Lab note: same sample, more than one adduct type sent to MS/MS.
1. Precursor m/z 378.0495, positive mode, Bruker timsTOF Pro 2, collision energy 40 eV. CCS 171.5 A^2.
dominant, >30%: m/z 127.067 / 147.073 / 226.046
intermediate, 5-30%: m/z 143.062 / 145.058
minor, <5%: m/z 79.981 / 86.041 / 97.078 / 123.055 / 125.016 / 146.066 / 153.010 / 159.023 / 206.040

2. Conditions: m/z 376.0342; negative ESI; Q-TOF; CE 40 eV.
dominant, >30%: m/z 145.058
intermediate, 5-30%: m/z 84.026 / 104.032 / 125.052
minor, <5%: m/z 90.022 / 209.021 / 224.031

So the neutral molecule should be 377.0422 from 378.0495 as [M+H]+, 377.0415 from 376.0342 as [M-H]-.
What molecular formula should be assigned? C14H14ClF2N3O3S. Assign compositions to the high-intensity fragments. from the [M+H]+ precursor, 147.073 C6H9F2N2+, 97.078 C5H9N2+, 79.981 H2NO2S+. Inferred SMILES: Cc1nn(C)c(S(=O)(=O)NC2COc3cccc(Cl)c32)c1C(F)F.
